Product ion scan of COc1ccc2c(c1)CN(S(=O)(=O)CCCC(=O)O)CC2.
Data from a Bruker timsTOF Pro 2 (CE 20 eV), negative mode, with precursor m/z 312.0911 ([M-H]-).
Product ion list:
226.054 100 C10H12NO3S-
101.025 17
64.971 6 HO2S-
312.093 2 C14H18NO5S-
Collision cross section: 171.1
